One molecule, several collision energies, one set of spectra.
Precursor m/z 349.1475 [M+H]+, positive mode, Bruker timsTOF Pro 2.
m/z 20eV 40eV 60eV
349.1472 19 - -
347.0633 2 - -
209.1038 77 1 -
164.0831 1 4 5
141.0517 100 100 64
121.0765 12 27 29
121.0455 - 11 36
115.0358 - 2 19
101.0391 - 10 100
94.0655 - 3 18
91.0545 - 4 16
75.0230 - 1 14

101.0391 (C8H5+) becomes the base peak at high energy, while 141.0517 (C8H7F2+) holds that role at low energy.
Formula: C17H18F2N4O2
Smiles: CC(NC(=O)C(=O)NC1CCc2[nH]ncc2C1)c1ccc(F)c(F)c1
